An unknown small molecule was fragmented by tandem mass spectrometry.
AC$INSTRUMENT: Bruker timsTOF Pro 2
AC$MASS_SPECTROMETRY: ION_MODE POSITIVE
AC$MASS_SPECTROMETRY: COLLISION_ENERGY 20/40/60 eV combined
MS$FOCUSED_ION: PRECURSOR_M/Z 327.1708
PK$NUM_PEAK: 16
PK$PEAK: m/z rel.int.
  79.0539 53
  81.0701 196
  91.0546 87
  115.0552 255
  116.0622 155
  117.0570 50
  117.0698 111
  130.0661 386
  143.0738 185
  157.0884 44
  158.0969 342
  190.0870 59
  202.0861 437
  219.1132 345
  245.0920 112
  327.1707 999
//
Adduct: [M+H]+
Formula: C19H22N2O3
Groups: amide, carbamate, benzene ring
Smiles: O=C(C1CC=CCC1)N1CCc2c(cccc2N2CCOC2=O)C1
